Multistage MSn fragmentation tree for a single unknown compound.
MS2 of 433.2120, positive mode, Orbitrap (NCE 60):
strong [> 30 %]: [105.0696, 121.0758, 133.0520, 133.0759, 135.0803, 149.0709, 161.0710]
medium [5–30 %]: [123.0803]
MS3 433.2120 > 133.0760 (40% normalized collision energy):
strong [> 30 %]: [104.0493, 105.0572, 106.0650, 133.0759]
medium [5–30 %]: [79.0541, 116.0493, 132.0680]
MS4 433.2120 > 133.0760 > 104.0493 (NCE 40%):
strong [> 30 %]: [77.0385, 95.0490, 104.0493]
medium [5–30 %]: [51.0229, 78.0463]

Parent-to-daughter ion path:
C26H29N2O4+ -(C18H20O4)-> C8H9N2+ -(CH3N)-> C7H6N+
Adduct	[M+H]+
Formula	C26H28N2O4
Smiles	Cc1cccc(C)c1OCC(=O)Nc1cccc(NC(=O)COc2c(C)cccc2C)c1
